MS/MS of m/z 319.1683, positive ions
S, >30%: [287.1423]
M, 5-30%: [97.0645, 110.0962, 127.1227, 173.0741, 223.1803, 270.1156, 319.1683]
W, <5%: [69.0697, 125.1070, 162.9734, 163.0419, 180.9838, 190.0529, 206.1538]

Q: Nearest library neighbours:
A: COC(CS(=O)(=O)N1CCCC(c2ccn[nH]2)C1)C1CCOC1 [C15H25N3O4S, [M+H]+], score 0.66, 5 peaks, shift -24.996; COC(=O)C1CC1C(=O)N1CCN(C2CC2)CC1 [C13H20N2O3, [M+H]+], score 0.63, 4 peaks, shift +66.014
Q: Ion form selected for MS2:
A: [M+H]+
Q: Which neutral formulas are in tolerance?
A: C14H26N2O4S (-1.0 ppm), C12H20F2N6O2 (-1.8 ppm), C14H23F5O2 (-2.5 ppm), C20H21F3 (+4.7 ppm); 15 CHNOPSFCl formulas within 5 ppm
Q: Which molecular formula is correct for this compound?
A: C14H26N2O4S
Q: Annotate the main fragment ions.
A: 287.1423 C13H23N2O3S+; 127.1227 C7H15N2+; 97.0645 C6H9O+
Q: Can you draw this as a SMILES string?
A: C1(CS(=O)(=O)N2CC3CCCC3(N)C2)(OC)CCOCC1
Q: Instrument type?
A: Orbitrap ID-X
Q: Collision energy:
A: NCE 20%
